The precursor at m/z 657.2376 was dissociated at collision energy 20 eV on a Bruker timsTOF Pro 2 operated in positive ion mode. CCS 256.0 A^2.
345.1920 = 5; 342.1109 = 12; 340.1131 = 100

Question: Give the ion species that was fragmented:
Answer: [2M+Na]+
Question: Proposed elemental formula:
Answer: C13H23N3O2S2
